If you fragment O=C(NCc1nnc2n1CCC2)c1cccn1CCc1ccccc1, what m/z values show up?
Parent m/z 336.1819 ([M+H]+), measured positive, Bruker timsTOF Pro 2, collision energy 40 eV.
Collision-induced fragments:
105.0702 = 652
122.0715 = 285
131.0494 = 601
165.0773 = 248
168.0810 = 249
170.0967 = 681
180.0811 = 320
198.0914 = 1000
